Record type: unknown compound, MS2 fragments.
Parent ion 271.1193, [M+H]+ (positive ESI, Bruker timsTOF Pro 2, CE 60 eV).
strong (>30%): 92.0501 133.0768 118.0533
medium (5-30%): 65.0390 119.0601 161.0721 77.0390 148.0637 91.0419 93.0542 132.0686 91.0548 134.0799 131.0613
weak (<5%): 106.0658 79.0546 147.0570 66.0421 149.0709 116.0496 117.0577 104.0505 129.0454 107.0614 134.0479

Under [M+H]+, neutral M equals 271.1193 - 1.0073 = 270.1120 Da.
Even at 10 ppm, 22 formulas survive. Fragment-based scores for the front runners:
C14H14N4O2 +1.3 ppm, 99%
C11H15FN4O3 -2.9 ppm, 99%
C9H15ClN8 +4.5 ppm, 94%
C12H19N2O3P -4.8 ppm, 97%
Coverage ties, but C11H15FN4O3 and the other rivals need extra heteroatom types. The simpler C14H14N4O2 is right (+1.3 ppm; RDBE 10).
Here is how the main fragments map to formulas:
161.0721 C9H9N2O+, loss of C5H6N2O
148.0637 C8H8N2O+, loss of C6H7N2O
133.0768 C8H9N2+, loss of C6H6N2O2
132.0686 C8H8N2+, loss of C6H7N2O2
131.0613 C8H7N2+, loss of C6H8N2O2
118.0533 C7H6N2+, loss of C7H9N2O2
77.0390 C6H5+, loss of C8H10N4O2; phenyl
For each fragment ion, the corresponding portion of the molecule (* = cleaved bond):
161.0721 *Cn1c(=O)n(C)c2ccccc21
148.0637 *n1c(=O)n(C)c2ccccc21
Solution: 1-[(5-cyclopropyl-1,2,4-oxadiazol-3-yl)methyl]-3-methyl-2,3-dihydro-1H-1,3-benzodiazol-2-one (C14H14N4O2), SMILES Cn1c(=O)n(Cc2noc(C3CC3)n2)c2ccccc21.
